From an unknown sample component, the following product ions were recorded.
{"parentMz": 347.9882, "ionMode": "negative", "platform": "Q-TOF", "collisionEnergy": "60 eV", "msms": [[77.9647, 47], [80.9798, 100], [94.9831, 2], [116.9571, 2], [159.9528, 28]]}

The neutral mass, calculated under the [M-H]- assumption, is 347.9882 + 1.0073 = 348.9955 Da.
Of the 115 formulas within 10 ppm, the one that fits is C11H12ClN3O4S2 (-0.9 ppm, RDBE 7).
Explained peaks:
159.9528 C4H2NO2S2-, loss of C7H9ClN2O2
80.9798 C4HS-, loss of C7H10ClN3O4S
77.9647 NO2S-, loss of C11H11ClN2O2S
We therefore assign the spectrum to Cc1noc(C)c1CNC(=O)c1cc(Cl)sc1S(N)(=O)=O, a compound of formula C11H12ClN3O4S2.
